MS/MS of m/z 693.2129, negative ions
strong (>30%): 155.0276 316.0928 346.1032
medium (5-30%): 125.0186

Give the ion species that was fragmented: [2M-H]-. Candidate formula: C17H18FN3O2S. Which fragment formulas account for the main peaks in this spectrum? 346.1032 C17H17FN3O2S-; 316.0928 C16H15FN3OS-. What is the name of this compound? 3-{[1-(3-fluorophenyl)cyclopropyl]methyl}-1-{4H,6H,7H-pyrano[4,3-d][1,3]thiazol-2-yl}urea. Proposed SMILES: O=C(NCC1(c2cccc(F)c2)CC1)Nc1nc2c(s1)COCC2. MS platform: Bruker timsTOF Pro 2. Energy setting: 40 eV. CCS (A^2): 248.1.
